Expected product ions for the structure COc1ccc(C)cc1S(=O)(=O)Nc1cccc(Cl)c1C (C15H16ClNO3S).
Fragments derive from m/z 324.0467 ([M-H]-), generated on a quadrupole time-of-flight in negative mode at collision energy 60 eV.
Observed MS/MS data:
s (>30%) | 122.041, 122.036, 107.050
m (5-30%) | 244.049, 106.043
